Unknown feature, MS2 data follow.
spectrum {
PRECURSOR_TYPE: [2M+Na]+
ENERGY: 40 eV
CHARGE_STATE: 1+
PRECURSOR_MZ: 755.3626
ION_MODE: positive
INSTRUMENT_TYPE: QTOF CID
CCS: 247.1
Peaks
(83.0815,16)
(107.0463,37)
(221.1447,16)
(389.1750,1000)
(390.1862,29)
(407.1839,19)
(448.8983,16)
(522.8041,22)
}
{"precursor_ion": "C42H46F2N8NaO2+", "formula": "C21H23FN4O", "groups": "amide; aniline nitrogen; benzene ring; pyrazole; aryl fluoride", "smiles": "Cc1ccc(C)c(-n2ncc(NC(=O)c3ccc(N(C)C)cc3F)c2C)c1"}
